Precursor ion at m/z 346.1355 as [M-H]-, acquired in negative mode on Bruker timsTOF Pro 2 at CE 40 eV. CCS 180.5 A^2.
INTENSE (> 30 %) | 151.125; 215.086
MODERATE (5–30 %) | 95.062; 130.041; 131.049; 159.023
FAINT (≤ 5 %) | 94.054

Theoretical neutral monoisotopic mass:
347.1416
Write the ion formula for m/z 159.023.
C5H7N2O2S-
What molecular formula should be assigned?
C16H21N5O2S
How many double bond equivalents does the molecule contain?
9
Q: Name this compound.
N-(1H-1,3-benzodiazol-4-yl)-1-tert-butyl-3,5-dimethyl-1H-pyrazole-4-sulfonamide
Which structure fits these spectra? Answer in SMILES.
Cc1nn(C(C)(C)C)c(C)c1S(=O)(=O)Nc1cccc2[nH]cnc12
